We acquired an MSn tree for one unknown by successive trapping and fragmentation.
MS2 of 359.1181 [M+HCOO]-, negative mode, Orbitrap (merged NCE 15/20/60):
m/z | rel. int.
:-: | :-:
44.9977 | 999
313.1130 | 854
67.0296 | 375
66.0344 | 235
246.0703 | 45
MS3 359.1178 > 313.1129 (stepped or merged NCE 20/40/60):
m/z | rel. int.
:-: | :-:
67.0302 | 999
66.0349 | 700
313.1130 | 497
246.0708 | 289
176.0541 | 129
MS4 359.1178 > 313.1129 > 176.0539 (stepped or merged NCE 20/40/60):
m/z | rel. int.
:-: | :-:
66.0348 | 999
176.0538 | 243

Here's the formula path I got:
C17H19N4O3S- -(CH2O2)-> C16H17N4OS- -(C6H7N3O)-> C10H10NS-
formula	C16H18N4OS
smiles	O=C(CC(c1ccsc1)n1cccc1)NCCn1cccn1
name	N-[2-(1H-pyrazol-1-yl)ethyl]-3-(1H-pyrrol-1-yl)-3-(thiophen-3-yl)propanamide
